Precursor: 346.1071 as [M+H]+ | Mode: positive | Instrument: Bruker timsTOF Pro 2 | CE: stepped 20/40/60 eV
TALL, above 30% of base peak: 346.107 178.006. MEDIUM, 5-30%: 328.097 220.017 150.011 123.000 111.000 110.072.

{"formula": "C16H16ClN5O2", "smiles": "CCc1nc(CNC(=O)c2c(-c3ccccc3Cl)noc2C)n[nH]1", "name": "3-(2-chlorophenyl)-N-[(5-ethyl-1H-1,2,4-triazol-3-yl)methyl]-5-methyl-1,2-oxazole-4-carboxamide"}
